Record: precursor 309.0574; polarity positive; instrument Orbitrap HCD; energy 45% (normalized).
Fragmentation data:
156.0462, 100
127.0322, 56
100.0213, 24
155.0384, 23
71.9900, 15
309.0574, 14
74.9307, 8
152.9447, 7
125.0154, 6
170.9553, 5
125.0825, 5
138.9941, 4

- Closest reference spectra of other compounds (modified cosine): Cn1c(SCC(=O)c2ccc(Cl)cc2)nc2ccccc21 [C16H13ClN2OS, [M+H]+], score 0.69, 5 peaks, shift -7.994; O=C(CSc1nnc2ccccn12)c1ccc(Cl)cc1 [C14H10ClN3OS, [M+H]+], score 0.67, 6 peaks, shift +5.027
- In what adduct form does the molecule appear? [M+H]+
- If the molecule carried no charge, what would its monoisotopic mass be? 308.0499
- Candidate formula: C13H13ClN4OS
- Peak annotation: 156.0462 C5H8N4S+; 155.0384 C5H7N4S+; 71.9900 C2H2NS+
- Key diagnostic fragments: 125.0154 = chlorobenzyl
- What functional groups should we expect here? ketone, guanidine, thioether, benzene ring, aryl chloride
- Identify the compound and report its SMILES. c1(Cl)ccc(C(=O)CSC2=NNC3=NCCCN32)cc1
